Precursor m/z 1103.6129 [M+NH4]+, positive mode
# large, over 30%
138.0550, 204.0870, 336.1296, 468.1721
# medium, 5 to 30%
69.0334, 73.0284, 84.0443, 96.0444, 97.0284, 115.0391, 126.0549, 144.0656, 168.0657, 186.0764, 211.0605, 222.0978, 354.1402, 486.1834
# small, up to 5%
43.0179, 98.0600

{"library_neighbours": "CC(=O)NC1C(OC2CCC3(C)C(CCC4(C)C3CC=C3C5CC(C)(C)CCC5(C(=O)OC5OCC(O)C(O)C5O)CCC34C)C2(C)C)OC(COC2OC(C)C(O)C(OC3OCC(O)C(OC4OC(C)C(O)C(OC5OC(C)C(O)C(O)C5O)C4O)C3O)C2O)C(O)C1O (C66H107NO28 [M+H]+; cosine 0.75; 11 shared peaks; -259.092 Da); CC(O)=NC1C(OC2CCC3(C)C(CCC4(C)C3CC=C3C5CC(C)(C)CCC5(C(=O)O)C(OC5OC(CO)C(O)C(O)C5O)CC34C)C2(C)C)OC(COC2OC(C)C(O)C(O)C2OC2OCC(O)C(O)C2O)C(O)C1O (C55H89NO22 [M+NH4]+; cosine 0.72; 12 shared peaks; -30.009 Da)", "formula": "C54H87NO21", "precursor_ion": "C54H91N2O21+", "fragments": "468.1721 C18H30NO13+; 204.0870 C8H14NO5+; 115.0391 C5H7O3+; 97.0284 C5H5O2+; 96.0444 C5H6NO+; 84.0443 C4H6NO+; 73.0284 C3H5O2+; 69.0334 C4H5O+", "class": "Prenol lipids / Terpene glycosides", "groups": "ester, amide, alcohol, glycoside", "smiles": "CC(=O)NC1C(OC2CCC3(C)C(CCC4(C)C3CC=C3C5CC(C)(C)CCC5(C(=O)OC5OC(CO)C(O)C(O)C5O)CCC34C)C2(C)C)OC(COC2OCC(O)C(O)C2OC2OCC(O)C(O)C2O)C(O)C1O", "instrument": "Orbitrap ID-X, MSn scans merged into one pseudo-MS2", "collision_energy": "NCE 15/20/40/60 merged"}
